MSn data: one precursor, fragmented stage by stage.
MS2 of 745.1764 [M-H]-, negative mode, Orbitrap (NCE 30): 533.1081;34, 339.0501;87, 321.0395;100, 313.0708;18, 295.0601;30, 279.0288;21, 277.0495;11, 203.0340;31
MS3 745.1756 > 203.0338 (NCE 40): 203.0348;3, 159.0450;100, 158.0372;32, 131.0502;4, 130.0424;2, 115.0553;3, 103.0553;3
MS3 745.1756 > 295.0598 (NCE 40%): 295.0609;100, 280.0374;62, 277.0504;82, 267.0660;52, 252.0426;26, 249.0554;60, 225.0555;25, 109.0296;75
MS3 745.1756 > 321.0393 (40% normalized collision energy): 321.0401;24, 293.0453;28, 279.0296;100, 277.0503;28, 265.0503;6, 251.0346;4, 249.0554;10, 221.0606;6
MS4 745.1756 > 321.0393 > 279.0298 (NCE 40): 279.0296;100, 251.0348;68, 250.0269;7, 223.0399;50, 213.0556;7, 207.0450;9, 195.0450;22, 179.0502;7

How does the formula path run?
C38H33O16- -(C27H26O12)-> C11H7O4-
C38H33O16- -(C21H22O11)-> C17H11O5-
C38H33O16- -(C20H24O10)-> C18H9O6- -(C2H2O)-> C16H7O5-
Neutral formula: C38H34O16
Compound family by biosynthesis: Shikimates and Phenylpropanoids > Lignans > Neolignans
Identify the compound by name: Dimethyl lithospermate B
Tentative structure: COC(=O)C(Cc1ccc(O)c(O)c1)OC(=O)C=Cc1ccc(O)c2c1C(C(=O)OC(Cc1ccc(O)c(O)c1)C(=O)OC)C(c1ccc(O)c(O)c1)O2
